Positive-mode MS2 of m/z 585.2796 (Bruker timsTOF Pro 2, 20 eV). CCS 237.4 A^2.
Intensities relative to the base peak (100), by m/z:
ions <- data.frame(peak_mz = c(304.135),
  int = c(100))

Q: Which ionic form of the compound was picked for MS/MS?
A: [2M+Na]+
Q: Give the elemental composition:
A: C15H23NO2S
Q: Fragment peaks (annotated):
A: 304.135 C15H23NNaO2S+
